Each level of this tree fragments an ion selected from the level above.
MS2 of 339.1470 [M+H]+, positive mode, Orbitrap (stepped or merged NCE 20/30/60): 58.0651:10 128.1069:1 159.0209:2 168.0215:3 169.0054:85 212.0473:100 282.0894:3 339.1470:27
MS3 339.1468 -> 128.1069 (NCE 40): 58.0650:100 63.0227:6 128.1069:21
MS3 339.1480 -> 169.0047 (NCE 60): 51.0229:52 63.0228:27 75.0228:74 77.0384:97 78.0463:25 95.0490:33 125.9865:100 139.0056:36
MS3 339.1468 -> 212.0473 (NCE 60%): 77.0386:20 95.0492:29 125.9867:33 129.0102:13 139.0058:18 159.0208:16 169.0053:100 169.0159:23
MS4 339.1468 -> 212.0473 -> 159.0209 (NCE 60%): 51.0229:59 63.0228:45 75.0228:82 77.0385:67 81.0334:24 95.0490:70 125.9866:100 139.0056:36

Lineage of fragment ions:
C17H24ClN2O3+ -(C10H10ClNO2)-> C7H14NO+
C17H24ClN2O3+ -(C9H18N2O)-> C8H6ClO2+
C17H24ClN2O3+ -(C7H13NO)-> C10H11ClNO2+ -(C3H3N)-> C7H8ClO2+
Q: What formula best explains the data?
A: C17H23ClN2O3
Q: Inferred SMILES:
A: CCN1CCC2(CC1)OCCN2C(=O)c1ccc(OC)c(Cl)c1
